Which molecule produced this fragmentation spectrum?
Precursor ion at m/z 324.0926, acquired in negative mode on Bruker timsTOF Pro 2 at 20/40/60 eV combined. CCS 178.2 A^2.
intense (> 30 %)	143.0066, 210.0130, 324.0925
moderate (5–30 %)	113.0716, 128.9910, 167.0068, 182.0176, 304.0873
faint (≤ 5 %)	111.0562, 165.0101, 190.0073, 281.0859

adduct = [M-H]-
neutral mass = 325.0993
precursor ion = C15H16ClFN3O2-
fragments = 304.0873 C15H15ClN3O2-, 210.0130 C10H6ClFNO-, 182.0176 C9H6ClFN-, 167.0068 C9H5ClF-, 143.0066 C7H5ClF-, 128.9910 C6H3ClF-, 113.0716 C5H9N2O-, 111.0562 C5H7N2O-
neutral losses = FH (hydrogen fluoride) to 304.0873
formula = C15H17ClFN3O2
rdbe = 8
groups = lactam, urea, benzene ring, piperazine, aryl fluoride, aryl chloride
smiles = CN1CCN(C(=O)NC2CC2c2ccc(Cl)c(F)c2)CC1=O
name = N-[(1R,2S)-2-(4-chloro-3-fluorophenyl)cyclopropyl]-4-methyl-3-oxopiperazine-1-carboxamide
